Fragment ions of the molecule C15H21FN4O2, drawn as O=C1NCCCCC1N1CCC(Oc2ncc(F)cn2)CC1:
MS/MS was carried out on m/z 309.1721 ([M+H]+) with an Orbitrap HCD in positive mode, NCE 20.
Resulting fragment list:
abundant: 195.149, 309.172 | less abundant: 84.080, 148.075 | low abundance: 141.102, 167.154, 189.138
